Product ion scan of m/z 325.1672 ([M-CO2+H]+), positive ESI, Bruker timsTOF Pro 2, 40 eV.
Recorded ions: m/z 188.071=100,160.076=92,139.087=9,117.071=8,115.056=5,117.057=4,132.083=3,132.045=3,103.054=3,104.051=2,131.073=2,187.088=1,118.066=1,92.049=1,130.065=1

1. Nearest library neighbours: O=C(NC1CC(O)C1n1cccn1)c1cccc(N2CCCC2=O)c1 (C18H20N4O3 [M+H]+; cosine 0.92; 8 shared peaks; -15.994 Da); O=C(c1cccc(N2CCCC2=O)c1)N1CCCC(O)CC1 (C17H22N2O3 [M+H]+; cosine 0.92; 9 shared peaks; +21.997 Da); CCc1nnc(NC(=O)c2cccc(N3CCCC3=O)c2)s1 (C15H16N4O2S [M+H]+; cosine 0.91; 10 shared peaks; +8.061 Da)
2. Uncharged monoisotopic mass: 368.1485
3. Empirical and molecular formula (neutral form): C19H20N4O4
4. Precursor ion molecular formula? C18H21N4O2+
5. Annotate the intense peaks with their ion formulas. 188.071 C11H10NO2+; 160.076 C10H10NO+; 139.087 C7H11N2O+
6. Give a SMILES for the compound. Cc1nnc(C2COCCN2C(=O)C(C)n2ccc3ccccc3c2=O)o1
